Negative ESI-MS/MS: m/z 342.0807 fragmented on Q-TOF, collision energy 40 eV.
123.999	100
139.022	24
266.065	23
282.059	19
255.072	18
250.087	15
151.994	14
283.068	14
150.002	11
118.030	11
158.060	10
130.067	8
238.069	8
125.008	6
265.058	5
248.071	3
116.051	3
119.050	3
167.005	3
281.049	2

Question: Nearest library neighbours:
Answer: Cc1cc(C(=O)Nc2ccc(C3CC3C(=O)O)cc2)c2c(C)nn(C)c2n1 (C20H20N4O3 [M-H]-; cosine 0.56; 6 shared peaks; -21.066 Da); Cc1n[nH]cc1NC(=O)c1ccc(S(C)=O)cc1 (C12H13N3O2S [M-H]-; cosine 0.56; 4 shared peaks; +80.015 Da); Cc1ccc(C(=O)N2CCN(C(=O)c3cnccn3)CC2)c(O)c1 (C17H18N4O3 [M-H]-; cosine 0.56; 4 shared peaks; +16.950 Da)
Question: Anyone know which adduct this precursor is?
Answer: [M-H]-
Question: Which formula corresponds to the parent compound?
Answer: C18H17NO4S
Question: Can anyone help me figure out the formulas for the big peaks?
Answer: 282.059 C16H12NO2S-, 266.065 C16H12NOS-, 250.087 C16H12NO2-, 139.022 C7H7OS-, 123.999 C6H4OS-
Question: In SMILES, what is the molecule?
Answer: CS(=O)c1ccc(C(=O)N2Cc3ccccc3CC2C(=O)O)cc1
Question: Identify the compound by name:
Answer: 2-(4-methanesulfinylbenzoyl)-1,2,3,4-tetrahydroisoquinoline-3-carboxylic acid
